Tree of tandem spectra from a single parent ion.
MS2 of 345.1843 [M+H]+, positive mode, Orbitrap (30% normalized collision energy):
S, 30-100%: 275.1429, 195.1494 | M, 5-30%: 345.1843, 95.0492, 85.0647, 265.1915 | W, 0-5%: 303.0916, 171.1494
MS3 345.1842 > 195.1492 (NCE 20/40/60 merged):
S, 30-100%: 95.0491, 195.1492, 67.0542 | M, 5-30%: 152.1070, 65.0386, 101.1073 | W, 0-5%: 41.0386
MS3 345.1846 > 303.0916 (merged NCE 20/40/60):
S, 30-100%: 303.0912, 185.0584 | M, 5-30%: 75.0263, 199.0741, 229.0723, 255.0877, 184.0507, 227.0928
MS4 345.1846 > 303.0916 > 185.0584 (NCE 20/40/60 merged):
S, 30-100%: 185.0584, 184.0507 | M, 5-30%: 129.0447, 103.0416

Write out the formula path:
C16H29N2O4S+ -(C5H10O3S)-> C11H19N2O+
C16H29N2O4S+ -(H12NO)-> C16H17NO3S+
Q: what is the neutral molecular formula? C16H28N2O4S. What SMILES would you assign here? CC(C)C(=O)N1CCCN(C(=O)C2(S(C)(=O)=O)CCCC2)CC1.
